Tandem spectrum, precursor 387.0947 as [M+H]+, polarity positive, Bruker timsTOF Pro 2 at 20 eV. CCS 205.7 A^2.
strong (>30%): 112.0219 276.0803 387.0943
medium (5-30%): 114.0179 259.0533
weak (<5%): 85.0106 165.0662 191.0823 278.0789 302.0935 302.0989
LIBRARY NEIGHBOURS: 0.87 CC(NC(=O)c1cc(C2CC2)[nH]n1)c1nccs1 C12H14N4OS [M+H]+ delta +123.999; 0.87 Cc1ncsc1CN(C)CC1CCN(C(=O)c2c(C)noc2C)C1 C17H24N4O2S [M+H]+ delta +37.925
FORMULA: C18H18N4O2S2
FRAGMENTS: 276.0803 C13H14N3O2S+; 259.0533 C13H11N2O2S+; 112.0219 C5H6NS+
RDBE: 12
SMILES: CC(NC(=O)c1ccc(C(=O)NC(C)c2cncs2)cc1)c1cncs1
NAME: N1,N4-bis[(1S)-1-(1,3-thiazol-5-yl)ethyl]benzene-1,4-dicarboxamide
